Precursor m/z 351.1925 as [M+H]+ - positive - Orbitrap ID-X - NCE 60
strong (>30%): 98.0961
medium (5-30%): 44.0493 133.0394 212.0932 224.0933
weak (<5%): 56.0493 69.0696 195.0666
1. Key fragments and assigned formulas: 224.0933 C12H10N5+; 212.0932 C11H10N5+; 98.0961 C6H12N+
2. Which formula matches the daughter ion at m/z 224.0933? C12H10N5+
3. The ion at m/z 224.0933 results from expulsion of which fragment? C7H13NO
4. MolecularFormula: C19H22N6O
5. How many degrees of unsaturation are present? 12
6. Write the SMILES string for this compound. CC(=O)N1CCC(CNc2ncnc3c2ncn3-c2ccccc2)CC1
7. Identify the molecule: 1-(4-{[(9-phenyl-9H-purin-6-yl)amino]methyl}piperidin-1-yl)ethan-1-one
